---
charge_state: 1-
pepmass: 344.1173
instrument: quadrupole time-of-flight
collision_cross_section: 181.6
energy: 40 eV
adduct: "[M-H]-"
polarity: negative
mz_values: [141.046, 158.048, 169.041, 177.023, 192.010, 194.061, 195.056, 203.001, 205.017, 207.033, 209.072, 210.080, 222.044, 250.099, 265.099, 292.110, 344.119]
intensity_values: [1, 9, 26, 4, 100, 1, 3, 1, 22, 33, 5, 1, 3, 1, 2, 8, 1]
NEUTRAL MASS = 345.1244
PRECURSOR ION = C18H19ClN3O2-
FRAGMENTS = 209.072 C13H9N2O-, 207.033 C10H8ClN2O-, 205.017 C10H6ClN2O-, 177.023 C9H6ClN2-, 169.041 C10H5N2O-
FORMULA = C18H20ClN3O2
RDBE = 10
GROUPS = lactam; methoxy; benzene ring; pyridine; aryl chloride
SMILES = C1C(=O)N(C2CC2)CC1CNc1c(Cl)cnc2ccc(OC)cc12
